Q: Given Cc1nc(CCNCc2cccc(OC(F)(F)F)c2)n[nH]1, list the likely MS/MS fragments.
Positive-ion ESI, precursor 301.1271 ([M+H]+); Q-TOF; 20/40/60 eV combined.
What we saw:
≤ 5 %: [68.995 [CF3+], 89.039, 110.072, 204.064 [C9H9F3NO+]]
5–30 %: [83.030, 98.072 [C4H8N3+], 125.083 [C5H9N4+]]
> 30 %: [109.045, 175.037 [C8H6F3O+], 301.128 [C13H16F3N4O+]]
Collision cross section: 167.4
